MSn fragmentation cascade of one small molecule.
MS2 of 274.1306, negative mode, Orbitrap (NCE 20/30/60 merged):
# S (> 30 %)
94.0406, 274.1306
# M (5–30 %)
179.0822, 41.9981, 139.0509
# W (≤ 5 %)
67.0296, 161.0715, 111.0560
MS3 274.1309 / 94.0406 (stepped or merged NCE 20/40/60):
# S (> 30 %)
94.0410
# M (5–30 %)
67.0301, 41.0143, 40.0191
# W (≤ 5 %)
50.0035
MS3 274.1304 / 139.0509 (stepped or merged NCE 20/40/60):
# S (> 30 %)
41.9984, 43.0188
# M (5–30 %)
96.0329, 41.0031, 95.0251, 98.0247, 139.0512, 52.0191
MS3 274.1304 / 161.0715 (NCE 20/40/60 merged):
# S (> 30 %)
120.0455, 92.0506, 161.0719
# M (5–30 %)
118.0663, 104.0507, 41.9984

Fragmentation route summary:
C13H16N5O2-, minus C9H12N2O2 gives C4H4N3-
C13H16N5O2-, minus C7H9N3 gives C6H7N2O2-
C13H16N5O2-, minus C4H7N3O gives C9H9N2O-
adduct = [M-H]-
formula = C13H17N5O2
smiles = Cc1noc(C2CC(O)C(CNc3cnccn3)C2)n1
